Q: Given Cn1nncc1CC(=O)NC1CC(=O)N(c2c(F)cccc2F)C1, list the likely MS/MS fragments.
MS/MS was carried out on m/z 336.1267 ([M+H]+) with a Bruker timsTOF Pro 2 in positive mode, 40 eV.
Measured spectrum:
196.0574 (100, C10H8F2NO+), 140.0312 (55, C7H4F2N+), 168.0625 (34, C9H8F2N+), 113.0716 (13, C5H9N2O+), 148.0561 (11, C9H7FN+), 124.0512 (6), 154.0469 (5, C8H6F2N+), 141.0774 (4, C5H9N4O+), 127.0360 (4, C7H5F2+), 195.0733 (3, C10H9F2N2+), 141.0516 (3), 96.0452 (3), 97.0639 (2), 120.0250 (2, C7H3FN+)
